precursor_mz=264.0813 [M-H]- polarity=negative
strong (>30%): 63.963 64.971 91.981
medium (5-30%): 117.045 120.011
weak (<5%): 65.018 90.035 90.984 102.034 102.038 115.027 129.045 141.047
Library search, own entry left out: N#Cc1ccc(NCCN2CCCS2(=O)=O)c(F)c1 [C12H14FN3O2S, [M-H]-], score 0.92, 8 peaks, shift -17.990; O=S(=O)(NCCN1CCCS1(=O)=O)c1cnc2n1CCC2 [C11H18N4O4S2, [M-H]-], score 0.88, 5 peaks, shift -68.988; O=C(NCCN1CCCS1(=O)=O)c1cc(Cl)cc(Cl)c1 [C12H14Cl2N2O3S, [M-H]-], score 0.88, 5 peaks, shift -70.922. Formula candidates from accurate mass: C12H15N3O2S (+0.3 ppm), C20H11N (-2.2 ppm), C14H16ClNO2 (+6.1 ppm), C17H12FNO (-6.5 ppm), C9H14ClF2N5 (-7.6 ppm); 23 CHNOPSFCl formulas within 10 ppm. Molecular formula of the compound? C12H15N3O2S. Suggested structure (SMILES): N#Cc1ccc(NCCN2CCCS2(=O)=O)cc1. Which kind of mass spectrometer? Bruker timsTOF Pro 2. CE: 60 eV. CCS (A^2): 158.6.
